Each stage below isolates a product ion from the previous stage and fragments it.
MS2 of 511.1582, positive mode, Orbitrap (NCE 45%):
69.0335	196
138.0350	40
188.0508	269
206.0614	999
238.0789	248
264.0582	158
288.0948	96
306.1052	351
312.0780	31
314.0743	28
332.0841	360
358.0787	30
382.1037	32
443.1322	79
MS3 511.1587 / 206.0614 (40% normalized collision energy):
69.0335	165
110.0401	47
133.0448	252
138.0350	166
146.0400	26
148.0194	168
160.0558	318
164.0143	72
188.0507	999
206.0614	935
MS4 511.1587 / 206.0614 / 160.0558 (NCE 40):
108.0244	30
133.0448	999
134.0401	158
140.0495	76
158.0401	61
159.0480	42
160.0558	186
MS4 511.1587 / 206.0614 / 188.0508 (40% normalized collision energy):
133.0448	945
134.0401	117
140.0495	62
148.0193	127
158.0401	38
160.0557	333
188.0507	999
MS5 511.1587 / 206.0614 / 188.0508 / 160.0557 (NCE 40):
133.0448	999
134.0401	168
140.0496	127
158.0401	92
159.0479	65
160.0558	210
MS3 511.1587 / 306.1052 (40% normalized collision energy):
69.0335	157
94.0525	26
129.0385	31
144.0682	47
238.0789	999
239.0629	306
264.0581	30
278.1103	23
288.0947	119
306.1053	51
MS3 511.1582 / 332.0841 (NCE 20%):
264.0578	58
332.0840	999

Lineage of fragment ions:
C26H22F3N4O4+, minus C15H13F2N3O2 gives C11H9FNO2+, minus CH2O2 gives C10H7FN+
C26H22F3N4O4+, minus C15H13F2N3O2 gives C11H9FNO2+, minus H2O gives C11H7FNO+, minus CO gives C10H7FN+
C26H22F3N4O4+, minus C11H8FNO2 gives C15H14F2N3O2+
C26H22F3N4O4+, minus C10H10FNO gives C16H12F2N3O3+
1. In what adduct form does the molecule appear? [M+H]+
2. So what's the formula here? C26H21F3N4O4
3. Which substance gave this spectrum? Altiratinib
4. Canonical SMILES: O=C(Nc1cc(Oc2cc(F)c(NC(=O)C3(C(=O)Nc4ccc(F)cc4)CC3)cc2F)ccn1)C1CC1
